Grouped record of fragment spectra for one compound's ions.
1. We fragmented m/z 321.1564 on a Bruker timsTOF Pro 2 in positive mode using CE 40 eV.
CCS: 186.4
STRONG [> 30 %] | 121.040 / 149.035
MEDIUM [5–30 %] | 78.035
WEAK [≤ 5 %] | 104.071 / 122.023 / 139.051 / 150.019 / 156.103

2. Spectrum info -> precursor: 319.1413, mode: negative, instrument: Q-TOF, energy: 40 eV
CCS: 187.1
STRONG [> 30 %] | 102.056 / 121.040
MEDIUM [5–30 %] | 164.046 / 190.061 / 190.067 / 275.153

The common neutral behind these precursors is 320.1491 from 321.1564 as [M+H]+; 320.1486 from 319.1413 as [M-H]-.
- Neutral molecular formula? C15H20N4O4
- Which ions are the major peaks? from the [M+H]+ precursor, 149.035 C7H5N2O2+, 121.040 C6H5N2O+, 78.035 C5H4N+
- SMILES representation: CCN(CC(=O)O)C1CC(NC(=O)c2ccc(C(N)=O)nc2)C1
